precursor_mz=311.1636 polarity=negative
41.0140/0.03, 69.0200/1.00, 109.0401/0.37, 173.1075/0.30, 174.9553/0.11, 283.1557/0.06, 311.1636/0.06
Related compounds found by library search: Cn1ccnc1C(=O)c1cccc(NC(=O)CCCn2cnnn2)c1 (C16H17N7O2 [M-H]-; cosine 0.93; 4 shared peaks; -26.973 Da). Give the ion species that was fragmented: [M-H]-. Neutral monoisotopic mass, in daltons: 312.1699. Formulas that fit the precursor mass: C13H21FN6O2 (-0.4 ppm), C12H28N2O5S (-3.3 ppm), C16H20N6O (+3.3 ppm); 15 CHNOPSFCl formulas within 5 ppm. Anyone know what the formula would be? C16H20N6O. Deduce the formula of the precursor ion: C16H19N6O-. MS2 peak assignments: 173.1075 C11H13N2-; 69.0200 CHN4-. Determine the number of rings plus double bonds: 10. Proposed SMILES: CC(C)n1ccc2c(NC(=O)CCCn3cnnn3)cccc21. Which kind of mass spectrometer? Orbitrap ID-X. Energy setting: 20% (normalized).
